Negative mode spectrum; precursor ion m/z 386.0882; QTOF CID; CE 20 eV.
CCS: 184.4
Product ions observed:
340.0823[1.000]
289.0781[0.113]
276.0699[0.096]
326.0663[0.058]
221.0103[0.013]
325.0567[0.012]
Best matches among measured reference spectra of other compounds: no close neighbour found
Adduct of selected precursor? [M+HCOO]-
Composition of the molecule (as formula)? C16H17F2NO3S
Product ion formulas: 340.0823 C16H16F2NO3S-, 326.0663 C15H14F2NO3S-, 289.0781 C15H15NO3S-, 276.0699 C14H14NO3S-
Loss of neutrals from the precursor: CH2O2 (formic acid from the adduct) to 340.0823
Which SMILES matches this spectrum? COc1cc(C(C)Nc2ccccc2)ccc1S(=O)(=O)C(F)F
Name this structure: N-[1-(4-difluoromethanesulfonyl-3-methoxyphenyl)ethyl]aniline
